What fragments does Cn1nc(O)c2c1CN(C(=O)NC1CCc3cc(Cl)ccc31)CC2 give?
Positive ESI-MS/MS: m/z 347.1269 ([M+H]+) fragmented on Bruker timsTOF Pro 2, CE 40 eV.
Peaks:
# DOMINANT (> 30 %)
125.0715 [C6H9N2O+]	151.0312 [C9H8Cl+]	152.0821 [C7H10N3O+]	154.0979 [C7H12N3O+]
# INTERMEDIATE (5–30 %)
115.0548 [C9H7+]	116.0627 [C9H8+]	138.0673	181.0730	196.0956 [C8H12N4O2+]	197.1032 [C8H13N4O2+]
